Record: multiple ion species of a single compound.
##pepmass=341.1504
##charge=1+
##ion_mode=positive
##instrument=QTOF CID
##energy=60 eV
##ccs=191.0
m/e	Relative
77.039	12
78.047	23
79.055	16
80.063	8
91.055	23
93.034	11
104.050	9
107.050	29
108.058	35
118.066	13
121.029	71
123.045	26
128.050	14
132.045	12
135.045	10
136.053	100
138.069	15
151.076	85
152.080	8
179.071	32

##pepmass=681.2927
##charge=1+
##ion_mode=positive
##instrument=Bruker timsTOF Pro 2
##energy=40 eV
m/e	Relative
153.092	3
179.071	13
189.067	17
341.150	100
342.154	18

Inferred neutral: 340.1431 from 341.1504 as [M+H]+; 340.1427 from 681.2927 as [2M+H]+
{"formula": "C19H20N2O4", "fragments": "from the [2M+H]+ precursor, 341.150 C19H21N2O4+, 189.067 C10H9N2O2+, 179.071 C10H11O3+", "name": "4,5-dimethoxy-2-methyl-N-(1-oxo-1,2,3,4-tetrahydroisoquinolin-7-yl)benzamide", "smiles": "COc1cc(C)c(C(=O)Nc2ccc3c(c2)C(=O)NCC3)cc1OC"}
